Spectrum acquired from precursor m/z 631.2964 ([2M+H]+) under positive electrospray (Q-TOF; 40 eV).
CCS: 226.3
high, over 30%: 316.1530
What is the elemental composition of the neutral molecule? C14H17N7O2
What's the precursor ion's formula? C28H35N14O4+
